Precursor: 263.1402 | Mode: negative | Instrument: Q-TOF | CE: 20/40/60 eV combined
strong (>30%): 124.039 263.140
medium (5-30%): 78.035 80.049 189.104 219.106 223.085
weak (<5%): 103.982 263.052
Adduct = [M-H]-
Formula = C14H20N2O3
Fragments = 189.104 C11H13N2O-; 124.039 C6H6NO2-; 80.049 C5H6N-
Groups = amide, morpholine
Smiles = Cc1cc[nH]c1C(=O)N1CCOC2(CCCOC2)C1
